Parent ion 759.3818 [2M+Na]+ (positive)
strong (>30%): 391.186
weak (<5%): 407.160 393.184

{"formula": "C19H24N6O2", "precursor_ion": "C38H48N12NaO4+", "instrument": "Bruker timsTOF Pro 2", "collision_energy": "20 eV", "ccs": "260.8"}
